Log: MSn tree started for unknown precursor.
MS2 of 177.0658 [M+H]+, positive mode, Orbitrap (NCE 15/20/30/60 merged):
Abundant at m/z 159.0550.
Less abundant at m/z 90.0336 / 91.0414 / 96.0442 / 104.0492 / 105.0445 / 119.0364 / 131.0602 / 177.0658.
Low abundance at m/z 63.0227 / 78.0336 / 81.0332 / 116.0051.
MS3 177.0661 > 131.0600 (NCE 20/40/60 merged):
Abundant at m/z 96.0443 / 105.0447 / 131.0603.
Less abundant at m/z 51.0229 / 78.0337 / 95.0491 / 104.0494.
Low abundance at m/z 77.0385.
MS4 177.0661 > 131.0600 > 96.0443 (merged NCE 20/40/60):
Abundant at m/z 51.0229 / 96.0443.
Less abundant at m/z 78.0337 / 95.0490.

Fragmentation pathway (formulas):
C9H9N2O2+ -(CH2O2)-> C8H7N2+
- Proposed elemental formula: C9H8N2O2
- Structure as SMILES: Cc1nc(C(=O)O)c2ccccn12
- Name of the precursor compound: 3-methylimidazo[1,5-a]pyridine-1-carboxylic acid
